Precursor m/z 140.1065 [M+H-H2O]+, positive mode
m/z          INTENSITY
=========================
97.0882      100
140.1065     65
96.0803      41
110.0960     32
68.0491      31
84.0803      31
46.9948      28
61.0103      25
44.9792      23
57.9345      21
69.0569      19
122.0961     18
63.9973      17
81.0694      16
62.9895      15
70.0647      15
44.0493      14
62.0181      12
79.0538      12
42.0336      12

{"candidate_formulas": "C8H15NO2 (-3.1 ppm)", "formula": "C8H15NO2", "precursor_ion": "C8H14NO+", "fragments": "110.0960 C7H12N+, 97.0882 C6H11N+, 96.0803 C6H10N+, 84.0803 C5H10N+, 68.0491 C4H6N+", "smiles": "CN1CCCC1CCC(=O)O", "instrument": "Orbitrap ID-X", "collision_energy": "45% (normalized)"}
